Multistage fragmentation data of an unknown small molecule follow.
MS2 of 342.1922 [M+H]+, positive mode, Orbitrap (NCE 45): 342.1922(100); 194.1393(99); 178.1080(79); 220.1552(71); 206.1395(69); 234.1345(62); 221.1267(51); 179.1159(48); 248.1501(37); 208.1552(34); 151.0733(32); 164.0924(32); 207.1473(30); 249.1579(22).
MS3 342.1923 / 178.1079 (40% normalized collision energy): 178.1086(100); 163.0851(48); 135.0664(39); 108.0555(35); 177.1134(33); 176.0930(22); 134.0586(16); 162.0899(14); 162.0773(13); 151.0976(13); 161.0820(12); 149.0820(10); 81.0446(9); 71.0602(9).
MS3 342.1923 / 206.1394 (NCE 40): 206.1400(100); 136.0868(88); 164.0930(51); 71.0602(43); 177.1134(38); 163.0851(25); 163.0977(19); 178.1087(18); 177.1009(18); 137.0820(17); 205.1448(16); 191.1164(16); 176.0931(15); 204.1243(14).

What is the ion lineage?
C18H24N5O2+, minus C10H12O2 gives C8H12N5+
C18H24N5O2+, minus C8H8O2 gives C10H16N5+
formula: C18H23N5O2
smiles: CN(C)c1nc(N2CCCC2)ncc1NC(=O)COc1ccccc1
